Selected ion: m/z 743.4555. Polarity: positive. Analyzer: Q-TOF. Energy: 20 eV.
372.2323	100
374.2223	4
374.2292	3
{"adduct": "[2M+H]+", "formula": "C18H33N3O3S", "precursor_ion": "C36H67N6O6S2+"}
